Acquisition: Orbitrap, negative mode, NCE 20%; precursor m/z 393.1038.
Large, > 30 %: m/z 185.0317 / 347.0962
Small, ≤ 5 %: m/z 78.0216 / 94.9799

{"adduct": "[M+HCOO]-", "formula": "C14H11F3N8", "smiles": "FC(F)(F)c1nc2ccccc2n1CCNc1ccc2nnnn2n1"}
